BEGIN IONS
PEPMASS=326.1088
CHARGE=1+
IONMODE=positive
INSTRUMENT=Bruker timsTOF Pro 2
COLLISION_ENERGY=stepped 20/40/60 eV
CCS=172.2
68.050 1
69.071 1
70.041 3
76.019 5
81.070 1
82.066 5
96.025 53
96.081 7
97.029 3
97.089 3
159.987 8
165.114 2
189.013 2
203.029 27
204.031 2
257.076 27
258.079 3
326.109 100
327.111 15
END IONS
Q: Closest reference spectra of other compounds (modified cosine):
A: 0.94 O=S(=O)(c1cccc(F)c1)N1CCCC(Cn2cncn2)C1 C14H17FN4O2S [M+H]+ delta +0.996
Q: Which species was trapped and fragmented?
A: [M+H]+
Q: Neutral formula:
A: C13H16FN5O2S
Q: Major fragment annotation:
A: 257.076 C11H14FN2O2S+, 203.029 C7H8FN2O2S+, 96.025 C5H3FN+
Q: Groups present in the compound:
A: sulfonamide; pyridine; piperidine; aryl fluoride
Q: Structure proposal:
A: c1ncc(S(=O)(=O)N2CCCC(Cn3cncn3)C2)cc1F
Q: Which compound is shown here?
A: 3-fluoro-5-({3-[(1H-1,2,4-triazol-1-yl)methyl]piperidin-1-yl}sulfonyl)pyridine
